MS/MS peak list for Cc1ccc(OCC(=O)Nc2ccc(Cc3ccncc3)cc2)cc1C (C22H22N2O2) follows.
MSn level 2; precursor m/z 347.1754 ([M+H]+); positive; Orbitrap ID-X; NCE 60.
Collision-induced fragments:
  105.070[3] C8H9+
  107.085[3] C8H11+
  123.024[3]
  135.080[4] C9H11O+
  182.096[4]
  183.104[10]
  184.099[19] C12H12N2+
  197.107[5] C13H13N2+
  225.102[100] C14H13N2O+
